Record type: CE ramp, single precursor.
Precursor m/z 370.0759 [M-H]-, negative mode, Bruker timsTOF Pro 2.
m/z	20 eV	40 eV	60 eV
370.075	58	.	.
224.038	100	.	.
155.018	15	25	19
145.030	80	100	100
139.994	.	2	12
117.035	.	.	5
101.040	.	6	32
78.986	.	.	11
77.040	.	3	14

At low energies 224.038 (C10H10NO3S-) dominates the spectrum; 145.030 (C9H5O2-) does so at high energies.
FRAGMENTS: 224.038 C10H10NO3S-; 155.018 C7H7O2S-; 145.030 C9H5O2-; 139.994 C6H4O2S-; 101.040 C8H5-; 78.986 CH3O2S-; 77.040 C6H5-
FORMULA: C19H17NO5S
SMILES: CC(NC(=O)c1cc(=O)c2ccccc2o1)c1ccc(S(C)(=O)=O)cc1
